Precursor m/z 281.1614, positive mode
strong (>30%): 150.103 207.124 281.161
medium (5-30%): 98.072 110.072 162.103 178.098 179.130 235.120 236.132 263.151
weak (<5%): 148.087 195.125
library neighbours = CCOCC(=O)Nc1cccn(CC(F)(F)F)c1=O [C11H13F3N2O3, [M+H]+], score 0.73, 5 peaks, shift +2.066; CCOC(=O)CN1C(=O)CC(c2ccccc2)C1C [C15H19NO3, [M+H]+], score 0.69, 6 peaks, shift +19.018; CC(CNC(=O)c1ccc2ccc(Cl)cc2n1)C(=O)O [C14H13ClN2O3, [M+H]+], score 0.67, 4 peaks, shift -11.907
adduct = [M+H]+
neutral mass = 280.1535
formula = C13H20N4O3
precursor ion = C13H21N4O3+
fragments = 207.124 C10H15N4O+, 179.130 C9H15N4+, 150.103 C8H12N3+
groups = amide; lactam; pyrazole
smiles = N1(c2ccn(C)n2)CCCC(NC(=O)COCC)C1=O
instrument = Bruker timsTOF Pro 2
collision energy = 20 eV
ccs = 166.8
